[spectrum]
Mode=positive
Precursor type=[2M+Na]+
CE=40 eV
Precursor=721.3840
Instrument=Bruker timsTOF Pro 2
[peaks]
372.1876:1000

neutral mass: 349.1977
formula: C16H26F3N3O2
precursor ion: C32H52F6N6NaO4+
